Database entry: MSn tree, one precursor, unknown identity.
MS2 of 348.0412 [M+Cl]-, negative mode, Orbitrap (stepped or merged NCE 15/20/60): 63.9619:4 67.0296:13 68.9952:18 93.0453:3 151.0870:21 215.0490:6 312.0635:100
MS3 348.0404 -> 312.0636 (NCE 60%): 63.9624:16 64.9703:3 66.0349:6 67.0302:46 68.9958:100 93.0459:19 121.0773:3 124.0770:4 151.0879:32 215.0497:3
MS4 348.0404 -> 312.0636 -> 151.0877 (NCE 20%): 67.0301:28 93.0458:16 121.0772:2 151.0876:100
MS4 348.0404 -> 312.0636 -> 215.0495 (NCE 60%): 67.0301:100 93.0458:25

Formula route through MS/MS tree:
C10H14ClF3N3O3S- -(ClH)-> C10H13F3N3O3S- -(C2H2F3NO2S)-> C8H11N2O-
C10H14ClF3N3O3S- -(ClH)-> C10H13F3N3O3S- -(C2H2F3N)-> C8H11N2O3S-
{"formula": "C10H14F3N3O3S", "smiles": "O=S(=O)(NCC(F)(F)F)c1cnn(C2CCOCC2)c1"}
